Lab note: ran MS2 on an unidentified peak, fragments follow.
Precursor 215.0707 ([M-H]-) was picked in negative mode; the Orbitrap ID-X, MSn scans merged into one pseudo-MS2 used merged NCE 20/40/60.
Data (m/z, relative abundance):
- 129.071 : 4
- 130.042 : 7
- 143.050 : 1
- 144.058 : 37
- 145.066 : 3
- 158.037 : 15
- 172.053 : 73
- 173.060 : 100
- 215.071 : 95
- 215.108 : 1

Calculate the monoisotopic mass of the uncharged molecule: 216.0786. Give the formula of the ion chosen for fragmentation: C13H11O3-. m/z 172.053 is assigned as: C11H8O2-. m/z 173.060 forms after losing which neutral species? C2H2O. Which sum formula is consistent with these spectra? C13H12O3. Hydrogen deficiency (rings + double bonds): 8. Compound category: Benzenoids > Naphthalenes. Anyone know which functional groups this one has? ketone; phenol; benzene ring. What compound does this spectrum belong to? Nepodin. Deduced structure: CC(=O)c1c(C)cc2cccc(O)c2c1O. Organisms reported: Rumex japonicus, Stypandra glauca, among others.
